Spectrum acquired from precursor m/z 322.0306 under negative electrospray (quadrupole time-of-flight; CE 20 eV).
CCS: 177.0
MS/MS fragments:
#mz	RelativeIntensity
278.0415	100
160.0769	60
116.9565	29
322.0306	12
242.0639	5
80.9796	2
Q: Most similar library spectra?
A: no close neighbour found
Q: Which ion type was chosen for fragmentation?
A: [M-H]-
Q: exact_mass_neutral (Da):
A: 323.0383
Q: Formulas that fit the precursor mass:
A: C14H14NO4PS (-0.7 ppm), C15H14ClNO3S (-1.3 ppm), C11H15FNO5PS (-4.3 ppm); 88 CHNOPSFCl formulas within 10 ppm
Q: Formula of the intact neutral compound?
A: C15H14ClNO3S
Q: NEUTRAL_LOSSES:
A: CO2 (carbon dioxide) to 278.0415
Q: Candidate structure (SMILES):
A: CC(C)(C(=O)O)c1ccc(NC(=O)c2ccc(Cl)s2)cc1
Q: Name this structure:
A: 2-[4-(5-chlorothiophene-2-amido)phenyl]-2-methylpropanoic acid
